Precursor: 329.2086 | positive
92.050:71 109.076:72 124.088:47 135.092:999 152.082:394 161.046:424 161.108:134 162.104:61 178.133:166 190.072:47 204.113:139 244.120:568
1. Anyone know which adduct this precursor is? [M+H]+
2. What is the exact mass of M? 328.2012
3. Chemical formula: C17H24N6O
4. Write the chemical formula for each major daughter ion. 204.113 C11H14N3O+, 178.133 C10H16N3+, 161.108 C10H13N2+, 152.082 C7H10N3O+, 135.092 C8H11N2+
5. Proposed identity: 4-(4-methylpyridin-2-yl)-N-(1,3,5-trimethyl-1H-pyrazol-4-yl)piperazine-1-carboxamide
6. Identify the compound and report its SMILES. Cc1ccnc(N2CCN(C(=O)Nc3c(C)nn(C)c3C)CC2)c1
7. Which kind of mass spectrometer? Bruker timsTOF Pro 2
8. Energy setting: 40 eV
9. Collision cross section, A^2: 174.3
